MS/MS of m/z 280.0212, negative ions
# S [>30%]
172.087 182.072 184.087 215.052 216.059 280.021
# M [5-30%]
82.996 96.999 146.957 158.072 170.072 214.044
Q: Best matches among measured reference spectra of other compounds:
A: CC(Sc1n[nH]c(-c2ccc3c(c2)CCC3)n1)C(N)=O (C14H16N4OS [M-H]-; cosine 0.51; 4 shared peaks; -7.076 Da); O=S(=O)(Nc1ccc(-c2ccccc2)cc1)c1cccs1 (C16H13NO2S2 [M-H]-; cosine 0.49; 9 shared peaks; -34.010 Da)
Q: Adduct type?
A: [M-H]-
Q: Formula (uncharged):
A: C11H11N3O2S2
Q: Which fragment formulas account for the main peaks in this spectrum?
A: 146.957 C4H3O2S2-, 82.996 C4H3S-
Q: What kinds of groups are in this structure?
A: sulfonamide, thiophene, pyrimidine
Q: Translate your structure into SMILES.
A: O=S(=O)(Nc1cnc(C2CC2)nc1)c1ccsc1
Q: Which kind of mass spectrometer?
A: Orbitrap ID-X
Q: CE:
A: NCE 45%
